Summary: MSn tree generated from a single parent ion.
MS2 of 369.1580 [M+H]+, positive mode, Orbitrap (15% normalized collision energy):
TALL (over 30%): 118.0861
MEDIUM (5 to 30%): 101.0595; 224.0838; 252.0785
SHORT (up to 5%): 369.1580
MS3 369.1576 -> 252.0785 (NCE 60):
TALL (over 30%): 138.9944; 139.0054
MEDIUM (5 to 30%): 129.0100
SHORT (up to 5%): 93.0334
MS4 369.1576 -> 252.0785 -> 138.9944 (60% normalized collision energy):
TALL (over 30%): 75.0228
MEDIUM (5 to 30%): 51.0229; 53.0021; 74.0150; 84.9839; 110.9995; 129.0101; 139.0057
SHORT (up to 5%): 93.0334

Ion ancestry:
C18H26ClN2O4+ -(C5H11NO2)-> C13H15ClNO2+ -(C6H11NO)-> C7H4ClO+
FORMULA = C18H25ClN2O4
SMILES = COC(=O)CCCNC(=O)C(CC(C)C)NC(=O)c1ccc(Cl)cc1
